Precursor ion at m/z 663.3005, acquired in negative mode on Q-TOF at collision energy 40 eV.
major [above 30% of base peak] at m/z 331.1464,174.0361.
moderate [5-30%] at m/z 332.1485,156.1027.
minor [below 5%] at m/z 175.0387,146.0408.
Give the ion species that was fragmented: [2M-H]-
Mass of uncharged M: 332.1536
State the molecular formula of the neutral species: C18H21FN2O3
Substructure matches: carboxylic acid; amide; benzene ring; indole; piperidine; aryl fluoride
Write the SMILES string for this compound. O=C(O)CCC1CCCCN1C(=O)Cc1c[nH]c2cc(F)ccc12
